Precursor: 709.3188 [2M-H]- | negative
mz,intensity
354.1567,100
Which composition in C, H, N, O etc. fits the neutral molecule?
C18H21N5O3
What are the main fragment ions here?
354.1567 C18H20N5O3-
Instrument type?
Bruker timsTOF Pro 2
CE:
20 eV
Collision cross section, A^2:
275.9
